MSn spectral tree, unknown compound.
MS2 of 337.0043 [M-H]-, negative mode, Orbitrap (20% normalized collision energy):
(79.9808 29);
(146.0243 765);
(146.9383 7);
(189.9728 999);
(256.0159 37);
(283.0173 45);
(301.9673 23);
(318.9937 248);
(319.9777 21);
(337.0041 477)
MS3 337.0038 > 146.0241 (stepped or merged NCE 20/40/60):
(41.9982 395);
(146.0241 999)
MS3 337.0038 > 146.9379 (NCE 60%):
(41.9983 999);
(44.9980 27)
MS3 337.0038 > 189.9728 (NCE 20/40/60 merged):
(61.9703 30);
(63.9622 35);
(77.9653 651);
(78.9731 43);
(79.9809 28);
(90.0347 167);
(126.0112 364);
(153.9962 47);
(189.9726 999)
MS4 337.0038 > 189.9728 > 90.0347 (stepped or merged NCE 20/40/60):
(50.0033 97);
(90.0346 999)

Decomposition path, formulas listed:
C14H10ClN2O4S- -(C6H6ClNO2S)-> C8H4NO2-
C14H10ClN2O4S- -(C8H5NO2)-> C6H5ClNO2S- -(ClHO2S)-> C6H4N-
Elemental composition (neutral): C14H11ClN2O4S. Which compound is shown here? chlorthalidone. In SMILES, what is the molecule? O=S(N)(=O)c1cc(C2(O)NC(=O)c3ccccc32)ccc1Cl.
